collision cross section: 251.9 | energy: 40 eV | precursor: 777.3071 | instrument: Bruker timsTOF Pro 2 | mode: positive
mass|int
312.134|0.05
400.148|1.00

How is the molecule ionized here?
[2M+Na]+
Which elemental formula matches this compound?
C18H23N3O6
Fragment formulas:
400.148 C18H23N3NaO6+; 312.134 C17H18N3O3+
In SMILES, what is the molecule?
CNC(=O)c1cccc(C(=O)N2CCOC(CN(CC(=O)O)C(C)=O)C2)c1
